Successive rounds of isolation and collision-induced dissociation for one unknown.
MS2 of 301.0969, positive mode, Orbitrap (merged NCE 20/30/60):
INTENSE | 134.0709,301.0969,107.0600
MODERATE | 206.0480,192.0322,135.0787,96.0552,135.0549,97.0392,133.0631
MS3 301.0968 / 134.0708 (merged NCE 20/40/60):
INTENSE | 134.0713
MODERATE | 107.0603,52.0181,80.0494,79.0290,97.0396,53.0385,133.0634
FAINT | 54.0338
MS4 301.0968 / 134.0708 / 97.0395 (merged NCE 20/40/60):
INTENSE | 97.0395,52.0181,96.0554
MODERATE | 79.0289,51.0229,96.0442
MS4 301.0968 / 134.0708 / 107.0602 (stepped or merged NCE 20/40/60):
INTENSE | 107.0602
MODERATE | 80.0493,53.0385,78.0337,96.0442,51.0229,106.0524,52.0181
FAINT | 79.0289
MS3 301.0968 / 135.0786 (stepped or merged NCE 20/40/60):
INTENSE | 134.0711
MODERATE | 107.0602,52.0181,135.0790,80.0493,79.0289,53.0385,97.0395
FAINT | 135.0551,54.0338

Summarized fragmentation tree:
C14H14ClN6+, minus C7H6ClN3 gives C7H8N3+, minus CHN gives C6H7N2+
C14H14ClN6+, minus C7H5ClN3 gives C7H9N3+
1. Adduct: [M+H]+
2. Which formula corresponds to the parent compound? C14H13ClN6
3. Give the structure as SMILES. CN(c1ncc(C#N)cc1Cl)C1CN(c2cnccn2)C1
